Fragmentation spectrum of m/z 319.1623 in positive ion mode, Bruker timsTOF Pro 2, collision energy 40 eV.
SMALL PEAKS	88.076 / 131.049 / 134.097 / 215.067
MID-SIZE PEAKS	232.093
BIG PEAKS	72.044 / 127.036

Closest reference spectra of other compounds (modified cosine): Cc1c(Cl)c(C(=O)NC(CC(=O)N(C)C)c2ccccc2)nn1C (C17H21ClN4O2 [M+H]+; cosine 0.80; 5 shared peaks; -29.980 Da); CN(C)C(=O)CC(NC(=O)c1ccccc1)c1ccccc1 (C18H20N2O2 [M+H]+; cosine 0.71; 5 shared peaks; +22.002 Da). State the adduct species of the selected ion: [M+H]+. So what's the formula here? C18H20F2N2O. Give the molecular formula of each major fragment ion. 232.093 C14H12F2N+; 127.036 C7H5F2+; 72.044 C3H6NO+. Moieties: amide; secondary amine; benzene ring; aryl fluoride. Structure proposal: c1c(F)cc(CNC(CC(=O)N(C)C)c2ccccc2)cc1F.
